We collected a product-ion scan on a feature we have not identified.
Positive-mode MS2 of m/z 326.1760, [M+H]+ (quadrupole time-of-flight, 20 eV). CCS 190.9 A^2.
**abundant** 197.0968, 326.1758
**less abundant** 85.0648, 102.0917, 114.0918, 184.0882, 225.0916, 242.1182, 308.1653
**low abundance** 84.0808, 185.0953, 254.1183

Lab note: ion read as [M+H]+, so M = 326.1760 - 1.0073 = 325.1687 Da.
How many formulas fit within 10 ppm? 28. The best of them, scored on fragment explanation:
C12H25ClFN5O2 +2.0 ppm, 92%
C11H25FN5O3P +2.5 ppm, 95%
C20H23NO3 +2.9 ppm, 97%
C10H21F2N7O3 +4.1 ppm, 92%
C13H20FN7O2 +7.6 ppm, 83%
Assigned: C20H23NO3; ppm error +2.9; rings + double bonds 10.
Fragment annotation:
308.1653 C20H22NO2+, loss of water (H2O)
242.1182 C15H16NO2+, loss of C5H8O
197.0968 C14H13O+, loss of C6H11NO2
102.0917 C5H12NO+, loss of C15H12O2
85.0648 C5H9O+, loss of C15H15NO2
Proposed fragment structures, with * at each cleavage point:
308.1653 *CCCC(*)CNC(=O)COc1ccc(-c2ccc(C)cc2)cc1
242.1182 *NC(=O)COc1ccc(-c2ccc(C)cc2)cc1
197.0968 *COc1ccc(-c2ccc(C)cc2)cc1
102.0917 *NCC1CCCO1
The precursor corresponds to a C20H23NO3 species with structure O1CCCC1CNC(=O)COc1ccc(-c2ccc(C)cc2)cc1.
